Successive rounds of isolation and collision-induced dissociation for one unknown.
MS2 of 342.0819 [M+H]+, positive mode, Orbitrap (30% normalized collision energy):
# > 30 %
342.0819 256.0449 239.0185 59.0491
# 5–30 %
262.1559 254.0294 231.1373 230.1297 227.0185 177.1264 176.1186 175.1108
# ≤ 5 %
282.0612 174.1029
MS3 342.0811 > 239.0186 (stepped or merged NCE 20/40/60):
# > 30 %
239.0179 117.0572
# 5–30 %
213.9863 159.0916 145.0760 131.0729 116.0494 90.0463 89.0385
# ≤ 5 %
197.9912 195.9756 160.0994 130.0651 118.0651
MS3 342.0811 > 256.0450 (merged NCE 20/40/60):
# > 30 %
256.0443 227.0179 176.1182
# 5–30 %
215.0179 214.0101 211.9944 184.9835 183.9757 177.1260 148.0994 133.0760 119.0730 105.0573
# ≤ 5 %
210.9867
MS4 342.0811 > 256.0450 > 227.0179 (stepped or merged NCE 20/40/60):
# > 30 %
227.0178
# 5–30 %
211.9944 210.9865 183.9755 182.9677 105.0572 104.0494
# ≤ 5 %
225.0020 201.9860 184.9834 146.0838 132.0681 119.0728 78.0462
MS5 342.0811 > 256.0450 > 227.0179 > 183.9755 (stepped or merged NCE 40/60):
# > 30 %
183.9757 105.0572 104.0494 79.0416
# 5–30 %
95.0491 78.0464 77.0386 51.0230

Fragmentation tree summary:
C14H21BrN3O2+ -(C4H9NO2)-> C10H12BrN2+
C14H21BrN3O2+ -(C4H6O2)-> C10H15BrN3+ -(CH3N)-> C9H12BrN2+ -(C2H5N)-> C7H7BrN+
formula: C14H20BrN3O2
smiles: COC(C)C(=O)N1CCc2c(Br)cnc(N(C)C)c2C1
